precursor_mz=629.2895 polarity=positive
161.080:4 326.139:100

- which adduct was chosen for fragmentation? [2M+Na]+
- Which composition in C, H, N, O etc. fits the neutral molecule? C15H18FN5O
- Annotate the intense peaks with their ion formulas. 161.080 C6H10N4Na+
- Inferred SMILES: O=C(NCCc1ccc(F)cc1)N1CCCC1c1nc[nH]n1
- Known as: (2R)-N-[2-(4-fluorophenyl)ethyl]-2-(1H-1,2,4-triazol-3-yl)pyrrolidine-1-carboxamide
- Instrument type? Bruker timsTOF Pro 2
- Collision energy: 60 eV
- Collision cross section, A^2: 233.6
